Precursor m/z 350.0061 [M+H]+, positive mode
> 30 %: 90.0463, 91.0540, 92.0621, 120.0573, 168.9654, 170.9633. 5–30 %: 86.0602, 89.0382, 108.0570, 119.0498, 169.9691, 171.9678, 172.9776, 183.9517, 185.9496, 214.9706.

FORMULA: C12H16BrNO4S
PRECURSOR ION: C12H17BrNO4S+
SMILES: Cc1cc(OC)c(S(=O)(=O)N2CCOCC2)cc1Br
NAME: 4-(5-bromo-2-methoxy-4-methylbenzenesulfonyl)morpholine
INSTRUMENT: Bruker timsTOF Pro 2
COLLISION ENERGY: 40 eV
CCS: 164.1
